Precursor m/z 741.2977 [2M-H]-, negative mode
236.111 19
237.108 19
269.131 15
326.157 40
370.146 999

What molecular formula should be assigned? C21H22FNO4
Putative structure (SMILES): CN(Cc1ccc(C(=O)O)cc1)C(=O)C1(c2ccc(F)cc2)CCOCC1
Instrument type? Bruker timsTOF Pro 2
Collision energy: 40 eV
CCS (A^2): 265.3
